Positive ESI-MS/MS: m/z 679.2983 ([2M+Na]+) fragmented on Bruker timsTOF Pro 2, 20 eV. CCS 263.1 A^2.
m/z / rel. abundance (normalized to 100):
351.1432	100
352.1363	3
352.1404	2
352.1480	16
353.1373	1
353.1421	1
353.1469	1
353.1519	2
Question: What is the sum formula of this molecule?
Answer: C17H20N4O3
Question: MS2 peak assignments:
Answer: 351.1432 C17H20N4NaO3+
